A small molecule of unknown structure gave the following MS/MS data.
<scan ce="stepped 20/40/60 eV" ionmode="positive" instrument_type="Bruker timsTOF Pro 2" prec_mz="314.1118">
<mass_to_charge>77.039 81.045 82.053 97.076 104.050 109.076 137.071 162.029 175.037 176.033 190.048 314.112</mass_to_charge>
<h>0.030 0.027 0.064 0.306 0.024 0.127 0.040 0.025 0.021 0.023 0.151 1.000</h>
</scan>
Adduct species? [M+H]+. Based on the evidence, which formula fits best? C14H14F3N3O2. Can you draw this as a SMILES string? CCc1nccn1CC(=O)Nc1ccc(OC(F)(F)F)cc1. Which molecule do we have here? 2-(2-ethyl-1H-imidazol-1-yl)-N-[4-(trifluoromethoxy)phenyl]acetamide.
